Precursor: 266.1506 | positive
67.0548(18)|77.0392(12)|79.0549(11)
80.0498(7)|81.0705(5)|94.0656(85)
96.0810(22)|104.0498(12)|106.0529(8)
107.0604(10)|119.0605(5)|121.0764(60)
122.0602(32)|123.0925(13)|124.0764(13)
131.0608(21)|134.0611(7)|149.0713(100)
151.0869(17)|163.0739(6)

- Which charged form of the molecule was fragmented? [M+H]+
- So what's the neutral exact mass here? 265.1426
- Which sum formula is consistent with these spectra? C13H19N3O3
- Can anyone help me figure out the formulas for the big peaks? 149.0713 C8H9N2O+, 131.0608 C8H7N2+, 121.0764 C7H9N2+
- Predicted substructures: carboxylic acid, amide, pyrimidine
- Connectivity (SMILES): CCCN(CC(=O)O)C(=O)c1cncnc1C(C)C
- Instrument: Bruker timsTOF Pro 2
- Collision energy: 40 eV
- Collision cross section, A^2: 163.5
